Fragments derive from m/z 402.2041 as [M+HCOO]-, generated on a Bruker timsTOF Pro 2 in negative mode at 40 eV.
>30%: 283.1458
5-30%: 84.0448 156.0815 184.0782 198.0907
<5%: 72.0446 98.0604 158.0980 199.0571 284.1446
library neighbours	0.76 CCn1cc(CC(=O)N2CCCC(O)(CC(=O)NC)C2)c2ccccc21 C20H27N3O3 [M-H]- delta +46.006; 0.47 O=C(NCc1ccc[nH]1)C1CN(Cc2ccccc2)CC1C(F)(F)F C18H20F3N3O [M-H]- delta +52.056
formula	C20H27N3O3
fragments	283.1458 C17H19N2O2-; 198.0907 C13H12NO-; 184.0782 C12H10NO-; 158.0980 C11H12N-; 156.0815 C11H10N-; 98.0604 C5H8NO-; 84.0448 C4H6NO-; 72.0446 C3H6NO-
smiles	CNC(=O)CC1(O)CCCN(C(=O)CCc2cn(C)c3ccccc23)C1
